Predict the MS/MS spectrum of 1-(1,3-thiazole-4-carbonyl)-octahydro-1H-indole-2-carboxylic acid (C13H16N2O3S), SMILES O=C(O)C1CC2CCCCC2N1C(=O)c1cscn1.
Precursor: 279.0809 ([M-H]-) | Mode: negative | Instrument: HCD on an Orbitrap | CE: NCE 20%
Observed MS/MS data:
279.0801 999 C13H15N2O3S-
261.0695 101 C13H13N2O2S-
235.0903 272 C12H15N2OS-
208.0794 248 C11H14NOS-
201.1027 24
